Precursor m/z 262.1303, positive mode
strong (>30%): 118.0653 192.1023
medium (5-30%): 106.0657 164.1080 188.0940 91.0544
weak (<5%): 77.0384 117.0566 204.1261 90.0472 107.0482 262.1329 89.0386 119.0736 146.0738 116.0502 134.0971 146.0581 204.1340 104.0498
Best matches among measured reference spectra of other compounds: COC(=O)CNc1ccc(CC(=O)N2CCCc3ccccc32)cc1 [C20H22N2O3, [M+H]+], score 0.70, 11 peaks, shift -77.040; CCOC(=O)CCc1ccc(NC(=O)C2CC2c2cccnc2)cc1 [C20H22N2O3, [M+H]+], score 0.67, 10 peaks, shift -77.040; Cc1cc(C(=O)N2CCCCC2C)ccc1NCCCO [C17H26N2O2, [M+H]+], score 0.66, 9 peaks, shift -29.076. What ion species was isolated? [M+H]+. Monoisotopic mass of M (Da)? 261.1226. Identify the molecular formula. C12H15N5O2. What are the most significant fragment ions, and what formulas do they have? 192.1023 C11H14NO2+, 188.0940 C9H10N5+, 164.1080 C10H14NO+, 118.0653 C8H8N+, 106.0657 C7H8N+. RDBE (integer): 8. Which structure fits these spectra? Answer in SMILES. CCOCC(=O)Nc1ccc(Cc2nnn[nH]2)cc1. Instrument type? Bruker timsTOF Pro 2. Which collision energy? 20/40/60 eV combined. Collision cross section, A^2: 166.8.
